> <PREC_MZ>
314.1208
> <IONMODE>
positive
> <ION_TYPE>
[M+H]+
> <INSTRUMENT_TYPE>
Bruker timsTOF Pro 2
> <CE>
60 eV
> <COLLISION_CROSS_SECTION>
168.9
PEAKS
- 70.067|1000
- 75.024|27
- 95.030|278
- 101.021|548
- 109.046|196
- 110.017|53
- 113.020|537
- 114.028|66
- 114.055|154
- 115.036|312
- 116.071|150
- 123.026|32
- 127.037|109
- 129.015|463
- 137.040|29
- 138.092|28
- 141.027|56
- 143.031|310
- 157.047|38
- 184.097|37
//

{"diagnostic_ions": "70.067 = pyrrolinium (proline/pyrrolidine immonium)", "formula": "C15H17F2NO4", "rdbe": "7", "groups": "carboxylic acid, amide, benzene ring, pyrrolidine, aryl fluoride", "smiles": "O=C(O)C1CCCN1C(=O)CCCOc1ccc(F)cc1F"}
